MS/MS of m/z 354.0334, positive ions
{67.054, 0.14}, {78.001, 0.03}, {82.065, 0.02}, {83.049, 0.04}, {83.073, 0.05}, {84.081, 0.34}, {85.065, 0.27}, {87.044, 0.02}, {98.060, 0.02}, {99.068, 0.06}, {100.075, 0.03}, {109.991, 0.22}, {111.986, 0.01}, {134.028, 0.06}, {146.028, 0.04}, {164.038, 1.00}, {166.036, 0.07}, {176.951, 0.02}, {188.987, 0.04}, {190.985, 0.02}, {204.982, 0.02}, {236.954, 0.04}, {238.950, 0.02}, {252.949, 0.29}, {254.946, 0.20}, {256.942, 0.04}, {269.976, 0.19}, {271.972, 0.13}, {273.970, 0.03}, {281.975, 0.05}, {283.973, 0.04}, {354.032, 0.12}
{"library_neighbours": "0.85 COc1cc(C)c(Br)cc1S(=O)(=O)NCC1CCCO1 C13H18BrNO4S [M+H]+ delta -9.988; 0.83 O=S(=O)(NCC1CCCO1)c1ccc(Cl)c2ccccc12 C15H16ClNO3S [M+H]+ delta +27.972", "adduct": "[M+H]+", "neutral_mass": "353.0255", "candidate_formulas": "C14H6F3N3O5 (+0.5 ppm), C13H17Cl2NO4S (+1.7 ppm), C14H13Cl2N5S (-2.1 ppm); 133 CHNOPSFCl formulas within 10 ppm", "formula": "C13H17Cl2NO4S", "groups": "sulfonamide; benzene ring; aryl chloride", "smiles": "CCOc1cc(Cl)c(S(=O)(=O)NCC2CCCO2)cc1Cl", "instrument": "Bruker timsTOF Pro 2", "collision_energy": "20 eV", "ccs": "176.4"}
